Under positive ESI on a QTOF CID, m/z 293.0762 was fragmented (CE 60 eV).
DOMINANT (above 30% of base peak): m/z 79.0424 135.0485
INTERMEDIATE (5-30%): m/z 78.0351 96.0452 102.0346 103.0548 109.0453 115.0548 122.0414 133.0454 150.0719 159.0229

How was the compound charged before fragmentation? [M+H]+
Predicted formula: C14H13FN2O2S
Enter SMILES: C1(NS(=O)(=O)c2cccnc2)(c2ccccc2F)CC1
